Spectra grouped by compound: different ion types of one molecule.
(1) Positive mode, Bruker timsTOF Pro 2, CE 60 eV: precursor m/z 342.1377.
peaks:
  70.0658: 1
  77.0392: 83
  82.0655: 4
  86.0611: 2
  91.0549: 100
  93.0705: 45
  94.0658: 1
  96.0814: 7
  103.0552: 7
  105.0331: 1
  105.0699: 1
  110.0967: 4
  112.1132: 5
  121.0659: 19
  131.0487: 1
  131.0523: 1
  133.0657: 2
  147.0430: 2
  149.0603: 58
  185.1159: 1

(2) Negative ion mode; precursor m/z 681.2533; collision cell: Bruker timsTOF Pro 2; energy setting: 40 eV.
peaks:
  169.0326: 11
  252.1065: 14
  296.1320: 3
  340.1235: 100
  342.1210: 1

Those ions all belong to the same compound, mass 341.1304 from 342.1377 as [M+H]+; 341.1303 from 681.2533 as [2M-H]-.
{"formula": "C16H23NO5S", "fragments": "from the [M+H]+ precursor, 149.0603 C9H9O2+; 121.0659 C8H9O+; 93.0705 C7H9+; 91.0549 C7H7+; 77.0392 C6H5+", "smiles": "Cc1cc(S(=O)(=O)N2CCCC(C(C)O)C2)cc(C(=O)O)c1C", "name": "5-{[3-(1-hydroxyethyl)piperidin-1-yl]sulfonyl}-2,3-dimethylbenzoic acid"}
